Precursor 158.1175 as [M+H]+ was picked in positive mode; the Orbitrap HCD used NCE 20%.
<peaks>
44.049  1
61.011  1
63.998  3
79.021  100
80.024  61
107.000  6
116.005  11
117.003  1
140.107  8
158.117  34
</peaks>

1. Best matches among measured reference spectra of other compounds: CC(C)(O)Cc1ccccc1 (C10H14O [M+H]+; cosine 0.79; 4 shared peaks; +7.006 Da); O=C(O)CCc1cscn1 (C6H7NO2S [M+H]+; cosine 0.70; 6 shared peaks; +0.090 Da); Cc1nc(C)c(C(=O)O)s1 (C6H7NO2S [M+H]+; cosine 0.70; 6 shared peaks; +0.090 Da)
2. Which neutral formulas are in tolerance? C8H15NO2 (-0.4 ppm)
3. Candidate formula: C8H15NO2
4. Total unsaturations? 2
